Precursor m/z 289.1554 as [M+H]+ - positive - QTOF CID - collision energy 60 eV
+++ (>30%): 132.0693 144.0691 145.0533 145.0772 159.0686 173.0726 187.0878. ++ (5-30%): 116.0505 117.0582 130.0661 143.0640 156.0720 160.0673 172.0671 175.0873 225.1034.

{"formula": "C16H20N2O3", "smiles": "c1cc2nccc(NCC3(O)CCOCC3)c2cc1OC"}
